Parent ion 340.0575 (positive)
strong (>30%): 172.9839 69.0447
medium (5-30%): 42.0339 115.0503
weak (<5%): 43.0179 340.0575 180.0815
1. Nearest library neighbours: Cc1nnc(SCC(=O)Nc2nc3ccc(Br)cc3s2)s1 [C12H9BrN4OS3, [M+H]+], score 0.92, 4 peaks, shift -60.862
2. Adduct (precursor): [M+H]+
3. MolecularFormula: C17H13N3OS2
4. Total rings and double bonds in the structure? 13
5. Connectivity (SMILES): Cc1nnc(SCC(=O)n2c3ccccc3c3ccccc32)s1
6. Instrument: Orbitrap ID-X
7. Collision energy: stepped or merged NCE 15/20/60
